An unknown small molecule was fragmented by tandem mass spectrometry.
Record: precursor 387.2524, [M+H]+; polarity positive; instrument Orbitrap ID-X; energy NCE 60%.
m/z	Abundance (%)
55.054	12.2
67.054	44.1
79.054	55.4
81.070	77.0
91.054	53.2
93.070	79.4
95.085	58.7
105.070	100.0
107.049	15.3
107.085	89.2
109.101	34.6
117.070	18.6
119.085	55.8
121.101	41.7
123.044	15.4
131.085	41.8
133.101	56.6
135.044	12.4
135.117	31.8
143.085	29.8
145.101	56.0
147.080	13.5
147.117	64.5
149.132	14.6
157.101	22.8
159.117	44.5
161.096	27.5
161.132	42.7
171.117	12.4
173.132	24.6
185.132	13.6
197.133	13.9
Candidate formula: C24H34O4
Suggested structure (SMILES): CC12CCC(O)CC1CCC1C2CCC2(C)C(c3ccc(=O)oc3)CCC12O
Compound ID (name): bufalin
